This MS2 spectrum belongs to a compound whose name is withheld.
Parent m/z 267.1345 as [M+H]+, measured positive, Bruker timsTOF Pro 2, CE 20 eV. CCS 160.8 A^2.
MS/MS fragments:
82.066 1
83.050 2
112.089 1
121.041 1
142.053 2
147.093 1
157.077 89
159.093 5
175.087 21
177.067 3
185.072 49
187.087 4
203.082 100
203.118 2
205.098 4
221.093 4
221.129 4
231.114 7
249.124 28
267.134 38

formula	C13H18N2O4
groups	carboxylic acid, alcohol, aniline nitrogen, pyridine
smiles	CCOC1CC(O)(CNc2cccc(C(=O)O)n2)C1
name	6-{[(3-ethoxy-1-hydroxycyclobutyl)methyl]amino}pyridine-2-carboxylic acid
